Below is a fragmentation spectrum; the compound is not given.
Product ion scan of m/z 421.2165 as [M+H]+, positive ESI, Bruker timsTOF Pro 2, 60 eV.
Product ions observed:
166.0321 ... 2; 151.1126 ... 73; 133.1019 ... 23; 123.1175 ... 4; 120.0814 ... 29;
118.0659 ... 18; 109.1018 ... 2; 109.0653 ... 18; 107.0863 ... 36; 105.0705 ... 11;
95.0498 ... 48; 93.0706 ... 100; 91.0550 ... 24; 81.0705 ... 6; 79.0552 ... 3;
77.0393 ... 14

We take [M+H]+, so the intact neutral weighs 421.2165 - 1.0073 = 420.2092 Da.
Formula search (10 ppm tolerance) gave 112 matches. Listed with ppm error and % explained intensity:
C23H28N6S -0.9 ppm, 100%
C22H32N2O4S +2.2 ppm, 100%
C14H28N8O7 +2.7 ppm, 100%
Peak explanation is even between C22H32N2O4S and C23H28N6S. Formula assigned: C22H32N2O4S (+2.2 ppm, RDBE 8).
Product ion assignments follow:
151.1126 C10H15O+, loss of C12H18N2O3S
120.0814 C8H10N+, loss of C14H23NO4S
107.0863 C8H11+, loss of C14H22N2O4S
95.0498 C6H7O+, loss of C16H26N2O3S
93.0706 C7H9+, loss of C15H24N2O4S
Compound: 3-hydroxy-N-[(2-{[(propan-2-yl)sulfamoyl]methyl}phenyl)methyl]adamantane-1-carboxamide. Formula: C22H32N2O4S. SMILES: CC(C)NS(=O)(=O)Cc1ccccc1CNC(=O)C12CC3CC(CC(O)(C3)C1)C2.
